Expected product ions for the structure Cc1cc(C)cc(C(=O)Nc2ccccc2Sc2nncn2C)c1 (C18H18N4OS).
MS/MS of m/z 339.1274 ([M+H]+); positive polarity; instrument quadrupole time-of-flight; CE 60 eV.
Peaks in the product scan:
large (30-100%): 77.040 [C6H5+]	79.055 [C6H7+]	105.070 [C8H9+]. medium (5-30%): 103.055 [C8H7+]	133.066 [C9H9O+].
Ion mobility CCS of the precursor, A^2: 184.1
